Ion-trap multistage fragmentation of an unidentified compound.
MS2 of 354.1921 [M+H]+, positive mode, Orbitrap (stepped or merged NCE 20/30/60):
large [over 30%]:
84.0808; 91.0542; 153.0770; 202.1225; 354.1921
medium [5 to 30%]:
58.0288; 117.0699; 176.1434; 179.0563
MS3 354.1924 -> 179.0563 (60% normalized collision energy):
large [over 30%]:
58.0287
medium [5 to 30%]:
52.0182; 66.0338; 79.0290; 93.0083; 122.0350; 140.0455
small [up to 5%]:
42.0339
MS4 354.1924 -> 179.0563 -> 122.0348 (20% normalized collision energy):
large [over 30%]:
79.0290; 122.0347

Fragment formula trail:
C19H24N5O2+ -(C12H17N)-> C7H7N4O2+ -(C2H3NO)-> C5H4N3O+
{"formula": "C19H23N5O2", "name": "6-[(2-benzyl-2-methylpyrrolidine-1-carbonyl)amino]-N-methylpyridazine-3-carboxamide", "smiles": "CNC(=O)c1ccc(NC(=O)N2CCCC2(C)Cc2ccccc2)nn1"}
